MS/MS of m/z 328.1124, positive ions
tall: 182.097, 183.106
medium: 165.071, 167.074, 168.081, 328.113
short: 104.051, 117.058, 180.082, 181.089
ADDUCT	[M+H]+
FORMULA	C17H17N3O2S
FRAGMENTS	183.106 C13H13N+, 182.097 C13H12N+, 180.082 C13H10N+, 168.081 C12H10N+, 167.074 C12H9N+, 165.071 C13H9+
SMILES	CN(c1ccccc1-c1ccccc1)S(=O)(=O)c1cn(C)cn1
INSTRUMENT	Bruker timsTOF Pro 2
COLLISION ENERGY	stepped 20/40/60 eV
CCS	170.8
